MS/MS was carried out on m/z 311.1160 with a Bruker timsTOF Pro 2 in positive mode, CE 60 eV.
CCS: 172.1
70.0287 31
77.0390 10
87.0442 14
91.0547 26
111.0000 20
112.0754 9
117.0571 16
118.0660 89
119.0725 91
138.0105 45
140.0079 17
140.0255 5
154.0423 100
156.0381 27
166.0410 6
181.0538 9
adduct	[M+H]+
neutral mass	310.1084
candidate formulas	C15H19ClN2O3 (+1.0 ppm), C11H20FN2O5P (-2.1 ppm), C11H17F3N4OS (+3.9 ppm), C16H14N4O3 (+6.9 ppm); 45 CHNOPSFCl formulas within 10 ppm
formula	C15H19ClN2O3
diagnostic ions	77.0390 = phenyl
smiles	O=C(O)CCCC(=O)N1CCN(c2ccccc2Cl)CC1
